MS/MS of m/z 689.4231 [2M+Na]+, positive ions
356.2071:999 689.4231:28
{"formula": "C17H27N5O2", "precursor_ion": "C34H54N10NaO4+", "instrument": "Bruker timsTOF Pro 2", "collision_energy": "20/40/60 eV combined", "ccs": "264.8"}
